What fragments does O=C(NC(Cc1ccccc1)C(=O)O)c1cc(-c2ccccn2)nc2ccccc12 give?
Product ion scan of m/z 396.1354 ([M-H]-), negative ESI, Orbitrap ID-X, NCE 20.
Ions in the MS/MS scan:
41.998 [4] CNO-
91.054 [17] C7H7-
182.047 [2] C11H6N2O-
205.075 [65]
223.086 [25]
233.094 [41]
248.081 [4] C15H10N3O-
249.065 [3]
260.081 [11] C16H10N3O-
261.089 [7] C16H11N3O-
273.101 [7] C18H13N2O-
352.143 [100] C23H18N3O-
396.133 [20] C24H18N3O3-
